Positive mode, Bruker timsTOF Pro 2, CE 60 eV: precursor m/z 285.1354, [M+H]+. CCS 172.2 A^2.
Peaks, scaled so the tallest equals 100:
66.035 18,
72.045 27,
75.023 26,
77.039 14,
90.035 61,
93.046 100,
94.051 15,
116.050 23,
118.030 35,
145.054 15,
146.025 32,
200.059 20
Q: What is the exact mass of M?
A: 284.1273
Q: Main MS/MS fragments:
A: 146.025 C8H4NO2+; 118.030 C7H4NO+; 116.050 C8H6N+; 93.046 C5H5N2+; 90.035 C6H4N+; 77.039 C6H5+; 75.023 C6H3+; 72.045 C3H6NO+
Q: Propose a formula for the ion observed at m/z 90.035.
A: C6H4N+
Q: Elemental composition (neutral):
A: C15H16N4O2
Q: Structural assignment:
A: Cc1nccc(C(=O)Nc2cccc(C(=O)N(C)C)c2)n1
Q: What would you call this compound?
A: N-[3-(dimethylcarbamoyl)phenyl]-2-methylpyrimidine-4-carboxamide
